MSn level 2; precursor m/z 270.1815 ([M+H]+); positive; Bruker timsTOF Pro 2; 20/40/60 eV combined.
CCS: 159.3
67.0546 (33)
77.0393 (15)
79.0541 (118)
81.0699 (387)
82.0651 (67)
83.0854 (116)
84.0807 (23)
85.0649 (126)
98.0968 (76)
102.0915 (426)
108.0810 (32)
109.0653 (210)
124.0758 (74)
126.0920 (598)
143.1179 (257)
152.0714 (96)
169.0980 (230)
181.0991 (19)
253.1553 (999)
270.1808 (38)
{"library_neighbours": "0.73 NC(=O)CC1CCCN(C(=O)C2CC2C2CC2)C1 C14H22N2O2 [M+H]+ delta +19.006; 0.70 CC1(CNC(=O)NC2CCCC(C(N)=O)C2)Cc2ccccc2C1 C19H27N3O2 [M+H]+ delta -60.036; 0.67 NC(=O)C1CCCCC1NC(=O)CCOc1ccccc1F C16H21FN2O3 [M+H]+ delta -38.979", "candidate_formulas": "C13H23N3O3 (+1.0 ppm), C10H24FN3O4 (-3.2 ppm), C8H24ClN7O (+4.2 ppm), C13H26ClF2N (+7.6 ppm), C11H20FN7 (-8.2 ppm); 8 CHNOPSFCl formulas within 10 ppm", "formula": "C13H23N3O3", "fragments": "253.1553 C13H21N2O3+, 126.0920 C7H12NO+, 102.0915 C5H12NO+", "rdbe": "4", "groups": "amide; urea", "name": "2-({[(oxolan-2-yl)methyl]carbamoyl}amino)cyclohexane-1-carboxamide", "smiles": "NC(=O)C1CCCCC1NC(=O)NCC1CCCO1"}
